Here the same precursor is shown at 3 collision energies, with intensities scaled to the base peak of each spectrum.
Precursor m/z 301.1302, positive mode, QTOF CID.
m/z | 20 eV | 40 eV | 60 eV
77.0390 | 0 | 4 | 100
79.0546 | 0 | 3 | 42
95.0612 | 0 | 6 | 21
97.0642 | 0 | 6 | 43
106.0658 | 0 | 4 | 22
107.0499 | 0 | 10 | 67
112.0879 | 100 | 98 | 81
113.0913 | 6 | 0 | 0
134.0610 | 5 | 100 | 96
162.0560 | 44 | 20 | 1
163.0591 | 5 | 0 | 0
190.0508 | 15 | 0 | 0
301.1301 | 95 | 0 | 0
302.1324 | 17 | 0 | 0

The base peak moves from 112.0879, C5H10N3+, at the lowest energy to 77.0390, C6H5+, at the highest.
Adduct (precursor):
[M+H]+
Assign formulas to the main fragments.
190.0508 C10H8NO3+; 162.0560 C9H8NO2+; 134.0610 C8H8NO+; 112.0879 C5H10N3+; 107.0499 C7H7O+; 106.0658 C7H8N+; 95.0612 C5H7N2+; 79.0546 C6H7+
Identify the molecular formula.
C15H16N4O3
Structure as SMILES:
C(C(=O)Nc1cc(C)nn1C)N1C(=O)COc2ccccc21
What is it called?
N-(1,3-dimethyl-1H-pyrazol-5-yl)-2-(3-oxo-3,4-dihydro-2H-1,4-benzoxazin-4-yl)acetamide
